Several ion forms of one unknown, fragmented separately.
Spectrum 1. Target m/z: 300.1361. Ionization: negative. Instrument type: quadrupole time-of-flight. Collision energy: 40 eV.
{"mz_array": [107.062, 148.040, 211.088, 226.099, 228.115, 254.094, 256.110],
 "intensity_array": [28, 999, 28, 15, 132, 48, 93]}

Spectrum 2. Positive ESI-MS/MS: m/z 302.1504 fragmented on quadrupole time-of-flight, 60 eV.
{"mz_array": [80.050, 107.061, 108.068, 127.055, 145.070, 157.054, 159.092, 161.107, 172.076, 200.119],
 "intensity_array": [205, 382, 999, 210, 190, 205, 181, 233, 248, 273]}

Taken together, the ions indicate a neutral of 301.1434 from 300.1361 as [M-H]-, 301.1431 from 302.1504 as [M+H]+.
Q: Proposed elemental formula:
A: C16H19N3O3
Q: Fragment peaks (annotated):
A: from the [M+H]+ precursor, 200.119 C12H14N3+, 157.054 C10H7NO+, 108.068 C6H8N2+, 107.061 C6H7N2+
Q: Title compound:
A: N-[3-(2-hydroxyethoxy)-5-methylphenyl]-2,6-dimethylpyrimidine-4-carboxamide
Q: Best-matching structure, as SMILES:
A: Cc1cc(NC(=O)c2cc(C)nc(C)n2)cc(OCCO)c1
